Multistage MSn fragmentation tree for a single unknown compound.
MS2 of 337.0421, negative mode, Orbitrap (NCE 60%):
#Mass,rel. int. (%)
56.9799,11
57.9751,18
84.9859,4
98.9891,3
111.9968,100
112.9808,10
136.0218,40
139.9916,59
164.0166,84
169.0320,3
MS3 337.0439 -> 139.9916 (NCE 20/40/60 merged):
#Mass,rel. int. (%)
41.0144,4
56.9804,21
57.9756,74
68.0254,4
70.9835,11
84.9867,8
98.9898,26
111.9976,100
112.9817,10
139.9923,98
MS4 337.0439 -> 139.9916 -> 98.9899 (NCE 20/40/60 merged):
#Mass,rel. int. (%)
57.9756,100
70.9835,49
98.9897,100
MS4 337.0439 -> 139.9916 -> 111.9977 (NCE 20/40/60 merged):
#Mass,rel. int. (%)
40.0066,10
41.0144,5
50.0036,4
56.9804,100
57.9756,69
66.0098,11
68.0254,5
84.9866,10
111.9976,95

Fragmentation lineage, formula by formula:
C13H13N4O3S2- -(C9H11NO2S)-> C4H2N3OS- -(C2HO)-> C2HN3S-
C13H13N4O3S2- -(C9H11NO2S)-> C4H2N3OS- -(CO)-> C3H2N3S-
Question: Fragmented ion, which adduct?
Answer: [M-H]-
Question: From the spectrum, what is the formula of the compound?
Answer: C13H14N4O3S2
Question: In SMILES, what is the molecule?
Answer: c12sc(NC(=O)CSc3ncn[nH]3)c(C(=O)OC)c1CCC2
